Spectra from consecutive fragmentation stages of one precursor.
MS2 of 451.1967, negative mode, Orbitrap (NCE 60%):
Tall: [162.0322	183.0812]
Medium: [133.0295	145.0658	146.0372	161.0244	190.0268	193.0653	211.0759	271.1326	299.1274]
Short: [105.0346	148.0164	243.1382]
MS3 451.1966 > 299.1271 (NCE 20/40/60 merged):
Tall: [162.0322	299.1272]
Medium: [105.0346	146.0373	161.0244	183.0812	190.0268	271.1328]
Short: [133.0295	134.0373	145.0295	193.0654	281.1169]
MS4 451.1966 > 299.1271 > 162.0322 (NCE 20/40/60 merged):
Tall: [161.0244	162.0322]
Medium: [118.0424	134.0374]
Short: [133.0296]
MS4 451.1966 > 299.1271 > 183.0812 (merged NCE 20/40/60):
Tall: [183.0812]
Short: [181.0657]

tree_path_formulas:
C23H31O9- -(C5H12O5)-> C18H19O4- -(C9H13O)-> C9H6O3-
ADDUCT	[M-H]-
FORMULA	C23H32O9
CLASS	Organooxygen compounds / Carbohydrates and carbohydrate conjugates
SMILES	CCCC=CC=CCCc1cc(O)c(C2OC(CO)C(O)C(O)C2O)c(O)c1C(=O)OC
REPORTED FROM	Aspergillus carneus
